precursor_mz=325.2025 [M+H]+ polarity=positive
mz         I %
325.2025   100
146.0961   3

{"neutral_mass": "324.1950", "formula": "C19H24N4O", "smiles": "CC(C)C1CN(c2nc(-c3ccccn3)nc3c2CCC3)CCO1", "instrument": "Orbitrap ID-X", "collision_energy": "NCE 20%"}
